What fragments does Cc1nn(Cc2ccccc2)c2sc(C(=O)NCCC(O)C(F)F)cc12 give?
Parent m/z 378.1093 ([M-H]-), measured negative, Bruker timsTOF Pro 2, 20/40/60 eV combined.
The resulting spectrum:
<pre>
93.017 0.55 "C3H3F2O-"
94.984 0.06
105.017 0.10 "C4H3F2O-"
135.003 0.05 "C6H3N2S-"
136.010 0.78 "C6H4N2S-"
150.038 0.20 "C5H6F2NO2-"
227.065 0.43 "C13H11N2S-"
247.042 0.02
310.102 0.02 "C17H16N3OS-"
320.087 0.11
338.098 0.38 "C18H16N3O2S-"
358.102 0.02 "C18H17FN3O2S-"
378.110 1.00 "C18H18F2N3O2S-"
</pre>
Collision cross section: 195.5
